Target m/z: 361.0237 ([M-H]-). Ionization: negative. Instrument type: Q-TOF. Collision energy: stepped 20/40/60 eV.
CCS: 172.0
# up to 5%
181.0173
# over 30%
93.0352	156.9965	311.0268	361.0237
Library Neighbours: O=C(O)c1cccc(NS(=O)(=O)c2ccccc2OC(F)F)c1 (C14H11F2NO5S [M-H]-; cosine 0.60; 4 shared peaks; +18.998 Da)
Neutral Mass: 362.0303
Candidate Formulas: C15H11N2O7P (+1.6 ppm), C14H13ClF2N2O3S (+1.7 ppm), C11H17Cl2F5OS (+3.4 ppm); 171 CHNOPSFCl formulas within 10 ppm
Formula: C14H13ClF2N2O3S
Precursor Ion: C14H12ClF2N2O3S-
Smiles: c1nc(C(C)NS(=O)(=O)c2ccccc2OC(F)F)ccc1Cl
